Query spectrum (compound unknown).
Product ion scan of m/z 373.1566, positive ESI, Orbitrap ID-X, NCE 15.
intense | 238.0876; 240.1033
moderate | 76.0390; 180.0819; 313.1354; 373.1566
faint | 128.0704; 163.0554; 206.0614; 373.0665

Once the [M+H]+ adduct is accounted for, M = 373.1566 - 1.0073 = 372.1493 Da.
Accurate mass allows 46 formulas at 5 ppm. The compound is C20H21FN2O4 (+2.1 ppm, 11 rings plus double bonds).
Breaking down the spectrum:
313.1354 C18H18FN2O2+, loss of C2H4O2
240.1033 C12H15FNO3+, loss of C8H7NO
238.0876 C12H13FNO3+, loss of C8H9NO
180.0819 C10H11FNO+, loss of C10H11NO3
Output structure COC(=O)C1CC(Oc2ccccc2F)CN1C(=O)Nc1cccc(C)c1, formula C20H21FN2O4.
